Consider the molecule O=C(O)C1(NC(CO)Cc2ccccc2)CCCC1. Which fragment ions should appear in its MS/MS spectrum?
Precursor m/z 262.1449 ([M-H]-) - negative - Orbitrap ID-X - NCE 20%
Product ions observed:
strong (>30%): 262.1438 [C15H20NO3-]
medium (5-30%): 91.0546 [C7H7-] 108.0811 [C7H10N-] 124.0757 [C7H10NO-] 128.0709 [C6H10NO2-] 152.0708 [C8H10NO2-]
